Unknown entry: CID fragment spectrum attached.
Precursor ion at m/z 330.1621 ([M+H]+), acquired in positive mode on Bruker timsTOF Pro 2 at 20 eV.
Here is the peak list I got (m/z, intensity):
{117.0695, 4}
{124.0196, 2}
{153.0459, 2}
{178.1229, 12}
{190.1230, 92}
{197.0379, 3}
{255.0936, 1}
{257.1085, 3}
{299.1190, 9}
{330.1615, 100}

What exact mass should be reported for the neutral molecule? 329.1540. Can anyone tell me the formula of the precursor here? C18H21FN3O2+. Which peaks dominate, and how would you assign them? 299.1190 C17H16FN2O2+, 190.1230 C12H16NO+, 178.1229 C11H16NO+. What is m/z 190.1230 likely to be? C12H16NO+. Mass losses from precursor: CH5N (methylamine) to 299.1190. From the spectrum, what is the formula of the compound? C18H20FN3O2. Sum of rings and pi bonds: 10. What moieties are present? amide, tertiary amine, benzene ring, pyridine, morpholine, aryl fluoride. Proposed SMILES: CN1CCOC(CNC(=O)c2ccncc2F)C1c1ccccc1.
